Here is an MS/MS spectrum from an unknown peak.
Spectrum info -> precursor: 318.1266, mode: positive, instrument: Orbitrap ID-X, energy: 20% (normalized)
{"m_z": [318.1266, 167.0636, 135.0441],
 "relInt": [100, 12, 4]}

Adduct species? [M+H]+
Elemental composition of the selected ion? C16H20N3O2S+
Neutral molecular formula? C16H19N3O2S
Present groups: amide, methoxy, benzene ring, pyrrolidine, thiazole
Structure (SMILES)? C1CCC(CNC(=O)c2cccc(OC)c2)N1c1nccs1
